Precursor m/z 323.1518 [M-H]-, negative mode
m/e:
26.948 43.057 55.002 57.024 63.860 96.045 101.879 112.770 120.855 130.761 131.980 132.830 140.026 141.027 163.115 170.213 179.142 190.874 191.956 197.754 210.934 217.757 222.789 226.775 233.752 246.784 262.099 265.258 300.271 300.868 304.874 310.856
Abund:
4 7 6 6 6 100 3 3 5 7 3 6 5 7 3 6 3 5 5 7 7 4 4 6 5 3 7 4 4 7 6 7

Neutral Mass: 324.1586
Formula: C18H20N4O2
Precursor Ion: C18H19N4O2-
Groups: amide, nitrile, benzene ring, pyrazole
Smiles: CCn1nccc1C1OCCC1C(=O)NCc1cccc(C#N)c1
Instrument: Bruker timsTOF Pro 2
Collision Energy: stepped 20/40/60 eV
Ccs: 189.7
